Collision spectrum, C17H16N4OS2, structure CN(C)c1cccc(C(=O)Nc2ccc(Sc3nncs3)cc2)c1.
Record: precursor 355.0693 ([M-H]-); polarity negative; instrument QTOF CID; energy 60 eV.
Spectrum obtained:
150.0013:100[C7H4NOS-] 162.0270:18 280.0546:11
CCS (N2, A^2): 192.0
